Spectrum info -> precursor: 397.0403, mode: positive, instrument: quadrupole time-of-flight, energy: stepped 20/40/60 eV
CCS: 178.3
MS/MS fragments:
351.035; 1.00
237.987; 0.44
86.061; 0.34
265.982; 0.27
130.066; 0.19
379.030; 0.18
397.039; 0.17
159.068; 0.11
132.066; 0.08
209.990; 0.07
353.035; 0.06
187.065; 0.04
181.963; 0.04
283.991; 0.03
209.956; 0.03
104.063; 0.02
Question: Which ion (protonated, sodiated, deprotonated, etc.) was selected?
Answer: [M+H]+
Question: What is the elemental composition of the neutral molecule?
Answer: C16H17BrN2O5
Question: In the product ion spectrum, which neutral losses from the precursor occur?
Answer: CH2O2 (formic acid (or H2O + CO)) to 351.035
Question: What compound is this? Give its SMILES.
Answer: C1COCC(C(=O)O)N1C(=O)C1CCN(c2ccccc2Br)C1=O
Question: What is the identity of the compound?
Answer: 4-[1-(2-bromophenyl)-2-oxopyrrolidine-3-carbonyl]morpholine-3-carboxylic acid
